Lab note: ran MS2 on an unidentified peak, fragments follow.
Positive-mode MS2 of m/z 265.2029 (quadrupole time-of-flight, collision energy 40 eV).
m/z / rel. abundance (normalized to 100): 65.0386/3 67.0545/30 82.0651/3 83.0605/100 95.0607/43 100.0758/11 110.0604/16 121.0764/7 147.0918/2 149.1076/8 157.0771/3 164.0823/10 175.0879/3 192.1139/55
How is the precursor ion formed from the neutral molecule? [M+H]+. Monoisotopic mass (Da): 264.1950. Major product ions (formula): 192.1139 C10H14N3O+; 164.0823 C8H10N3O+; 149.1076 C9H13N2+; 110.0604 C6H8NO+; 100.0758 C5H10NO+; 95.0607 C5H7N2+; 83.0605 C4H7N2+; 67.0545 C5H7+. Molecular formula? C14H24N4O. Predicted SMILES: Cc1cnn(C2CCN(C(=O)N(C)C(C)C)CC2)c1.
